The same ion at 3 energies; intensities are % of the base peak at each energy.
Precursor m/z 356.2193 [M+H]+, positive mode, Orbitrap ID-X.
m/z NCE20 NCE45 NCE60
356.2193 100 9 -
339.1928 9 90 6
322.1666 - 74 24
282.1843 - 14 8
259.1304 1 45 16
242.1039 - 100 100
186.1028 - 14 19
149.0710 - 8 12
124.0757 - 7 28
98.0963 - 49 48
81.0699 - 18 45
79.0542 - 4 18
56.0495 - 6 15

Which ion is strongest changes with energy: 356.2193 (C18H26N7O+) at the low end, 242.1039 (C12H12N5O+) at the high end.
fragments: 339.1928 C18H23N6O+, 322.1666 C18H20N5O+, 259.1304 C12H15N6O+, 242.1039 C12H12N5O+, 98.0963 C6H12N+, 81.0699 C6H9+, 79.0542 C6H7+, 56.0495 C3H6N+
formula: C18H25N7O
class: Carboxylic acid derivatives
smiles: Cc1ccc(Nc2cc(NC3CCCCC3N)nnc2C(N)=O)nc1C
